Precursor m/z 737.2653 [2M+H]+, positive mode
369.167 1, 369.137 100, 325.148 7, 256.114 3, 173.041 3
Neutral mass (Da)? 368.1285
What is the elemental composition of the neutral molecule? C19H17FN4O3
Assign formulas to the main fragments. 256.114 C16H15FNO+
What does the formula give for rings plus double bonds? 13
Structure, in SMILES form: O=C(O)c1cn(C2CCCN(C(=O)c3ccc(F)c4ccccc34)C2)nn1
MS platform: Bruker timsTOF Pro 2
Collision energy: 20 eV
CCS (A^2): 245.1
